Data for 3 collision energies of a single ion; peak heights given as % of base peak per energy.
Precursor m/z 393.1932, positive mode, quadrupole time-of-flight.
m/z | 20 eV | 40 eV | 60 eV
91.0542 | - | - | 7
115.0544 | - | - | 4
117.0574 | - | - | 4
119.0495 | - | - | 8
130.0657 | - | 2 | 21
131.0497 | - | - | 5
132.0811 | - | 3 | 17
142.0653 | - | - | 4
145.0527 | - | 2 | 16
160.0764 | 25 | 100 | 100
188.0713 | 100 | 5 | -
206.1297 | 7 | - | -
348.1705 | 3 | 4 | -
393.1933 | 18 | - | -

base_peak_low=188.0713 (C11H10NO2+); base_peak_high=160.0764 (C10H10NO+)
Adduct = [M+H]+
Fragments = 188.0713 C11H10NO2+; 160.0764 C10H10NO+; 132.0811 C9H10N+; 130.0657 C9H8N+
Formula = C22H24N4O3
Smiles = NC(=O)CN1CCc2ccc(NC(=O)CN3CCc4ccccc4C3=O)cc2C1
